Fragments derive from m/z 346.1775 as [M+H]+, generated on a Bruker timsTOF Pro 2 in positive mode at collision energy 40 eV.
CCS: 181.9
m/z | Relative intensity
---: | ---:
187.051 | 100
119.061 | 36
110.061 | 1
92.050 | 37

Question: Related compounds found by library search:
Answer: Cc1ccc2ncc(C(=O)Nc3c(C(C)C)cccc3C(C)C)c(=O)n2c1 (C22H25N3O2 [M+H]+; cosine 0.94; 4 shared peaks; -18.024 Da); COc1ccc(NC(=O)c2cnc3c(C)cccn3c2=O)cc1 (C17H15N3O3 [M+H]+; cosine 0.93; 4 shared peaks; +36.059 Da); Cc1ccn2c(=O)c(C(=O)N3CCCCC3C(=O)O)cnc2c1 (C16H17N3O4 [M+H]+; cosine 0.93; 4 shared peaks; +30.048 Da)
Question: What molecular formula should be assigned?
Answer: C18H23N3O4
Question: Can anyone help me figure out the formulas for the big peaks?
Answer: 187.051 C10H7N2O2+, 119.061 C7H7N2+, 92.050 C6H6N+
Question: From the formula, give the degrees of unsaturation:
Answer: 9
Question: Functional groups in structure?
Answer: amide; methoxy; pyridine; morpholine; pyrimidine
Question: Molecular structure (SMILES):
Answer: c1c(C)ccn2c(=O)c(C(=O)N3CC(COC)OC(C)(C)C3)cnc12
Question: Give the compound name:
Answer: 3-[6-(methoxymethyl)-2,2-dimethylmorpholine-4-carbonyl]-8-methyl-4H-pyrido[1,2-a]pyrimidin-4-one
